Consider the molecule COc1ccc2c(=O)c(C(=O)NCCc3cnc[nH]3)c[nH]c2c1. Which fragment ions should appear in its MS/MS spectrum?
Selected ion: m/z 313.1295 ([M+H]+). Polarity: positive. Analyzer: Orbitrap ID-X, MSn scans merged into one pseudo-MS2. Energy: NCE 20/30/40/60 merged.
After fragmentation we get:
strong (>30%): 95.0603 [C5H7N2+] 112.0867 [C5H10N3+] 220.0605 313.1295 [C16H17N4O3+]
medium (5-30%): 68.0494 119.0490 202.0499 [C11H8NO3+] 295.1190 [C16H15N4O2+]
